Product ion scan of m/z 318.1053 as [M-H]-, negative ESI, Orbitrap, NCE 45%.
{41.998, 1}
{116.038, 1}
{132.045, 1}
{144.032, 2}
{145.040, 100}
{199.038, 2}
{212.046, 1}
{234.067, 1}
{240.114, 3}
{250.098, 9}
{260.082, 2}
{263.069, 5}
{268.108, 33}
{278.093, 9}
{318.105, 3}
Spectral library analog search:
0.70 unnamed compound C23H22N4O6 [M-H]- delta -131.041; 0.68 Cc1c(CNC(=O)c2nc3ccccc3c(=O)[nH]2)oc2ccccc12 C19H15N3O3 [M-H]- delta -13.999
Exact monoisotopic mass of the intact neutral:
319.1132
Candidate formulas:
C16H15F2N3O2 (-2.1 ppm), C9H21NO11 (+3.5 ppm), C11H18F5N3S (-5.0 ppm); 28 CHNOPSFCl formulas within 5 ppm
Composition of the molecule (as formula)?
C16H15F2N3O2
Index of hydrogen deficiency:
10
SMILES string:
C1CN(C(=O)c2cc3ccncc3c(=O)[nH]2)CCC12CC2(F)F
